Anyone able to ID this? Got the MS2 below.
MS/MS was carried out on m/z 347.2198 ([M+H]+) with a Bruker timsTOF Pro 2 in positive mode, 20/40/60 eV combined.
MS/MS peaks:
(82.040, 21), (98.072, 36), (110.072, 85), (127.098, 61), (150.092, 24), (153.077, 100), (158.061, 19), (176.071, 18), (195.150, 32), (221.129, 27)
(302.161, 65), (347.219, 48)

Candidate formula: C17H26N6O2
Any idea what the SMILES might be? CCn1cnnc1CNC(=O)NCC(c1cccc(OC)c1)N(C)C
